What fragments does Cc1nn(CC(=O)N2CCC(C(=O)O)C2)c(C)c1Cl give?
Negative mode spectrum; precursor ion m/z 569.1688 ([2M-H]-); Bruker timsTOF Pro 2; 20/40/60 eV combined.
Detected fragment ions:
{"peak_mz": [114.0550, 143.0381, 240.0908, 284.0803], "intensity": [20, 12, 22, 100], "assignment": ["C5H8NO2-", "C6H8ClN2-", "C11H15ClN3O-", "C12H15ClN3O3-"]}
